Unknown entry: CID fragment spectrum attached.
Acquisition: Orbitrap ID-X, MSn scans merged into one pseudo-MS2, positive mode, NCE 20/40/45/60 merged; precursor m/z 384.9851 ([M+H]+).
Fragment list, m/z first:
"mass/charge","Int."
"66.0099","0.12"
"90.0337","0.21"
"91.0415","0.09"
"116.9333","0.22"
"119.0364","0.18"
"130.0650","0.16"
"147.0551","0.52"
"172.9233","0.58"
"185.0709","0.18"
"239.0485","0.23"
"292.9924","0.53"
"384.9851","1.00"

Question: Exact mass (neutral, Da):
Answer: 383.9779
Question: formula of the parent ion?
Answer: C14H14BrN2O4S+
Question: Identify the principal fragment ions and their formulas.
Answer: 292.9924 C12H10BrN2O2+, 239.0485 C10H11N2O3S+, 185.0709 C11H9N2O+, 172.9233 C5H2BrO2+, 147.0551 C8H7N2O+, 119.0364 C7H5NO+, 116.9333 C3H2Br+, 90.0337 C6H4N+
Question: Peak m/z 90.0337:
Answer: C6H4N+
Question: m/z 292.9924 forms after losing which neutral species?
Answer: C2H4O2S
Question: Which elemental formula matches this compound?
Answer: C14H13BrN2O4S
Question: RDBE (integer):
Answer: 9
Question: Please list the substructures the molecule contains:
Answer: amide, aniline nitrogen, sulfonamide, benzene ring, furan, aryl bromide
Question: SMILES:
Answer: O=C(Nc1cccc(N2CCCS2(=O)=O)c1)c1ccc(Br)o1
